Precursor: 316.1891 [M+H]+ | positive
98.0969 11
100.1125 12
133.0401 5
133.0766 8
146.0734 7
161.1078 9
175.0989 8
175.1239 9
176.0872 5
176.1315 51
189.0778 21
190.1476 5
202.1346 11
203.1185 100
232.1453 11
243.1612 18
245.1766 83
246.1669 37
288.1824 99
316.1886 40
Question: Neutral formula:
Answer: C15H21N7O
Question: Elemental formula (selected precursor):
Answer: C15H22N7O+
Question: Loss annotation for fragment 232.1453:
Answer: C2H4N4
Question: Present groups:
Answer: amide; pyridine; piperidine
Question: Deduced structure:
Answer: CC1CCN(c2ccc(C(=O)NCCn3ncnn3)cn2)CC1
Question: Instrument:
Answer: Bruker timsTOF Pro 2
Question: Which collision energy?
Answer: 20/40/60 eV combined
Question: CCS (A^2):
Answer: 182.1
